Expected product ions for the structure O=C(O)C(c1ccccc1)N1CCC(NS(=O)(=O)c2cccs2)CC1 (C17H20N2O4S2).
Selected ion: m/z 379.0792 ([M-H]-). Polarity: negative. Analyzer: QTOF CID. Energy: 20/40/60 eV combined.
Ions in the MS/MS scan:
82.995 67
146.958 59
161.969 43
187.985 71
335.090 999
